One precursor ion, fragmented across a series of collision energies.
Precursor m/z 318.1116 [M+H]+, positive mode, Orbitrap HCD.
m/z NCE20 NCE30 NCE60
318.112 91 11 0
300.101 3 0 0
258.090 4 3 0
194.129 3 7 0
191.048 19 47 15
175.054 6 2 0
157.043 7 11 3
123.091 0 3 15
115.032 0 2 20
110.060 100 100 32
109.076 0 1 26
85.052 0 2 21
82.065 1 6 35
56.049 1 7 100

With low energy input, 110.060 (C6H8NO+) is the prominent product ion; with high energy input, 56.049 (C3H6N+) is.
FRAGMENTS: 157.043 C6H9N2OS+; 115.032 C4H7N2S+; 110.060 C6H8NO+; 109.076 C6H9N2+; 85.052 C4H7NO+; 82.065 C5H8N+; 56.049 C3H6N+
FORMULA: C12H19N3O5S
SMILES: CCn1cc(S(=O)(=O)N2CCOC(CC(=O)O)C2)nc1C
